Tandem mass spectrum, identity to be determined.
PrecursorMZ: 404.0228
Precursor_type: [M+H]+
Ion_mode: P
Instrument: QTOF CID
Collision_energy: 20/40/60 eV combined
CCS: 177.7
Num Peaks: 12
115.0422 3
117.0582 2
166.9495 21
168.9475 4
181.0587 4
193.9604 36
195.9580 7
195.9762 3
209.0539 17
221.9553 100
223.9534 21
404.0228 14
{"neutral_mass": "403.0143", "precursor_ion": "C15H14BrF3N3O2+", "formula": "C15H13BrF3N3O2", "rdbe": "9", "name": "3-bromo-N-[2-oxo-1-(2,2,2-trifluoroethyl)pyrrolidin-3-yl]-1H-indole-2-carboxamide", "smiles": "O=C(NC1CCN(CC(F)(F)F)C1=O)c1[nH]c2ccccc2c1Br"}
